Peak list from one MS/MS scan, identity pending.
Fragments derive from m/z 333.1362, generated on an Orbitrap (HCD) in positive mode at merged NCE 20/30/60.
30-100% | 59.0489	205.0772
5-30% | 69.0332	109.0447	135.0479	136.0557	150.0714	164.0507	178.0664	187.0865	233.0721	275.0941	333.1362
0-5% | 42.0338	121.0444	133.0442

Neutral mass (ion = [M+H]+): 333.1362 - 1.0073 = 332.1289 Da.
Only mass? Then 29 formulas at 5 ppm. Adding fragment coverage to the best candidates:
C8H19ClF2N8O2 +0.5 ppm, 93%
C9H23ClFN6O2P -1.0 ppm, 81%
C16H17FN4O3 +1.4 ppm, 99%
C10H18FN8O2P +4.5 ppm, 99%
Rather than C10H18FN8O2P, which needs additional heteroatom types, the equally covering C16H17FN4O3 is selected (+1.4 ppm, RDBE 10).
Formulas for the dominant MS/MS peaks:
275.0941 C13H12FN4O2+, loss of C3H6O
233.0721 C12H10FN2O2+, loss of C4H8N2O
205.0772 C11H10FN2O+, loss of C5H8N2O2
187.0865 C11H11N2O+, loss of C5H7FN2O2
109.0447 C7H6F+, loss of C9H12N4O3; fluorobenzyl
59.0489 C3H7O+, loss of C13H11FN4O2
Assign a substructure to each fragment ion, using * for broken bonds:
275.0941 *c1noc(COc2ccc(F)cc2-c2ccnn2C)n1
205.0772 *COc1ccc(F)cc1-c1ccnn1C
187.0865 *COc1ccc(*)cc1-c1ccnn1C
59.0489 *C(C)OC
Taken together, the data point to COC(C)c1noc(COc2ccc(F)cc2-c2ccnn2C)n1 (C16H17FN4O3).
